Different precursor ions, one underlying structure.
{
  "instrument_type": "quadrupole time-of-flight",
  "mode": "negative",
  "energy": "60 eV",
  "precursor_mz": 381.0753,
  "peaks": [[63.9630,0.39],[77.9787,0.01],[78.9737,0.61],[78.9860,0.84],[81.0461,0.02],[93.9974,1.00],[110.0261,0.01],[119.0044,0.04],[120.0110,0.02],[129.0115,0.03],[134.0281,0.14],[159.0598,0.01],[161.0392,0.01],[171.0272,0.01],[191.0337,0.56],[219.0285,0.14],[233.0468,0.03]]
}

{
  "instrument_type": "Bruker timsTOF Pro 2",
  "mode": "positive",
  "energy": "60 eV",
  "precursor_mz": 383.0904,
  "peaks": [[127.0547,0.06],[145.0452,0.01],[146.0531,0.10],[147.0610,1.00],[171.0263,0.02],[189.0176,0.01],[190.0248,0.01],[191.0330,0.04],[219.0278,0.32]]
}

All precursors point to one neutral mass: 382.0826 from 381.0753 as [M-H]-, 382.0831 from 383.0904 as [M+H]+.
Identify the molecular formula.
C17H19FN2O3S2
Can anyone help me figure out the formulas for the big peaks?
from the [M-H]- precursor, 191.0337 C11H8FS-, 93.9974 CH4NO2S-, 78.9860 CH3O2S-, 78.9737 HNO2S-, 63.9630 O2S-
Structure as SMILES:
Cc1cc(C(=O)N2CCC(NS(C)(=O)=O)C2)sc1-c1ccc(F)cc1
